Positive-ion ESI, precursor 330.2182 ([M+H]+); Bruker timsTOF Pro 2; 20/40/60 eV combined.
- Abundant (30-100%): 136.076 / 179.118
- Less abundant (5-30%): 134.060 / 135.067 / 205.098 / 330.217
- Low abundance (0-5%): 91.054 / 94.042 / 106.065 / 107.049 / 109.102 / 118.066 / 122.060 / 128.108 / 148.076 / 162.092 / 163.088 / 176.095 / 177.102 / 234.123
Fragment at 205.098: C11H13N2O2+
Formula: C19H27N3O2
Total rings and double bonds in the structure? 8
Inferred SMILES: O=C(NCC1(C2CC2)CCC1)N1CCN(c2cccc(O)c2)CC1
